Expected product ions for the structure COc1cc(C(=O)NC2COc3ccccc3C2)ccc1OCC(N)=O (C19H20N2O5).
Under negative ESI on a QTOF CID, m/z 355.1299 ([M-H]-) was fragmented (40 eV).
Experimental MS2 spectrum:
INTENSE [> 30 %]: 283.0850,282.1012,176.0593,166.0509,165.0675,151.0279,150.0438,147.0692 | MODERATE [5–30 %]: 192.0662,191.0825,190.0514,177.0423,175.0502,175.0284,148.0767,136.0528,122.0375,119.0498,106.0426,93.0350
Collision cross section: 194.1
